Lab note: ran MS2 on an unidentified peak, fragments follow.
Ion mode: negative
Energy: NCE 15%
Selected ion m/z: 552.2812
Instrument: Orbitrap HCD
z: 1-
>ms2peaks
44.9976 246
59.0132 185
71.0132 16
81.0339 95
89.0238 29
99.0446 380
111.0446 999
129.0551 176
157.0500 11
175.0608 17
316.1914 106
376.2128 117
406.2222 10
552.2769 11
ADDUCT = [M+HCOO]-
FORMULA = C27H41NO8
NP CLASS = Fatty acids / Fatty amides / N-acyl amines
GROUPS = ester, amide, alcohol, epoxide
SMILES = CC(=O)OC(C)C=CC(=O)NC1CC(C)C(CC=C(C)C=CC2OC(C)(O)CC3(CO3)C2O)OC1C
